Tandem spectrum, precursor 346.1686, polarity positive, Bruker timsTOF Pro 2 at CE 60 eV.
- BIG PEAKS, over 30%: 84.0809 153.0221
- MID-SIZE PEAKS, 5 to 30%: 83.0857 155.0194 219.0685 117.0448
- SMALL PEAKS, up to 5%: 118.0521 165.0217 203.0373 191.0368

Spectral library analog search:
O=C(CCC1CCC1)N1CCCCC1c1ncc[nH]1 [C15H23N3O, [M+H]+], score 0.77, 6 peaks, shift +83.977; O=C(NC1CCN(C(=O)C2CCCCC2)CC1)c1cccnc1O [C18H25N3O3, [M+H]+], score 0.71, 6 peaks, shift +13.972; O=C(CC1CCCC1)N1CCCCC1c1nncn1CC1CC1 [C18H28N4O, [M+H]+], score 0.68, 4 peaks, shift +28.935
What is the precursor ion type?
[M+H]+
Monoisotopic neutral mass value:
345.1608
Give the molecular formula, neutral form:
C19H24ClN3O
Structural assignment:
O=C(C1CCCCC1)N1CCCCC1c1nc2cc(Cl)ccc2[nH]1
